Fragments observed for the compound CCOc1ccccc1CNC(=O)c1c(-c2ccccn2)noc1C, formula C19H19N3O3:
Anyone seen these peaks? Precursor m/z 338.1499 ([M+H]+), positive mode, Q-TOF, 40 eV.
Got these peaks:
{"masses": [77.040, 78.035, 79.056, 91.055, 105.071, 107.050, 107.086, 115.055, 117.045, 117.071, 135.081, 145.041, 159.056, 187.051], "heights": [4, 6, 4, 100, 5, 21, 24, 5, 5, 9, 73, 35, 3, 32]}
Collision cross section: 178.6
